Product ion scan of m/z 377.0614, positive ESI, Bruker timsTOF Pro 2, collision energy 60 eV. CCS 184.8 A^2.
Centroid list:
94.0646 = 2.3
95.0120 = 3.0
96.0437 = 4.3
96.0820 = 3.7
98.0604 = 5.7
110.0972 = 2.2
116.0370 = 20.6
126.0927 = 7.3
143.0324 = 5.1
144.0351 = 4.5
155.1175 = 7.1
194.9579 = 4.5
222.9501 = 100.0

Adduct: [M+H]+
Formula: C16H17BrN4O2
Fragments: 222.9501 C8H4BrN2O+; 155.1175 C8H15N2O+; 126.0927 C7H12NO+; 116.0370 C7H4N2+; 98.0604 C5H8NO+
Name: 8-{5-bromo-1H-pyrrolo[2,3-b]pyridine-3-carbonyl}-2,8-diazaspiro[4.5]decan-3-one
Smiles: O=C1CC2(CCN(C(=O)c3c[nH]c4ncc(Br)cc34)CC2)CN1
